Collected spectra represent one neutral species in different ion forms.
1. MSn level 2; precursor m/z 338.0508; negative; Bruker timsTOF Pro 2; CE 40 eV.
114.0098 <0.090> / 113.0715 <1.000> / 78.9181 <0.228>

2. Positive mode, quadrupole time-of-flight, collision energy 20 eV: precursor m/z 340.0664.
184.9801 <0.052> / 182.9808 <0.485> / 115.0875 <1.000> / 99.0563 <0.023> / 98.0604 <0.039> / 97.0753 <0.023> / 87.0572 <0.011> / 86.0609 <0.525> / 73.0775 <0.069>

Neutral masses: 339.0581 from 338.0508 as [M-H]-; 339.0591 from 340.0664 as [M+H]+.
formula: C14H18BrN3O2
fragments: from the [M+H]+ precursor, 182.9808 C8H8Br+, 115.0875 C5H11N2O+, 98.0604 C5H8NO+, 86.0609 C4H8NO+, 73.0775 C3H9N2+
smiles: Cc1ccc(Br)c(CNC(=O)N2CCNC(=O)CC2)c1
